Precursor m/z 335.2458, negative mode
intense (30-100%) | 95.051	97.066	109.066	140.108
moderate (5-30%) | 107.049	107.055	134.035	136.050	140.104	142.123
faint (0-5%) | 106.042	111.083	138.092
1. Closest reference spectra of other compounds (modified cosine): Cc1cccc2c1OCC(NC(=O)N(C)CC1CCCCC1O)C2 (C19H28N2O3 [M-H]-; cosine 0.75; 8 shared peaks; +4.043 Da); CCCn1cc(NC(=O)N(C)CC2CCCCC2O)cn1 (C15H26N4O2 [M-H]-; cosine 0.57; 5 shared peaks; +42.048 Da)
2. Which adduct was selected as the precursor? [M-H]-
3. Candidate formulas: C18H32N4O2 (+1.6 ppm), C16H37N2O3P (-3.3 ppm), C17H36O6 (+5.6 ppm), C15H36N4O2S (-8.4 ppm); 13 CHNOPSFCl formulas within 10 ppm
4. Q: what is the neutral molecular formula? C18H32N4O2
5. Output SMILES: C1CCCC(CN(C)C(=O)Nc2cnn(CC(C)C)c2CC)C1O
6. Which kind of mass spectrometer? Bruker timsTOF Pro 2
7. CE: 60 eV
8. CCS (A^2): 191.1
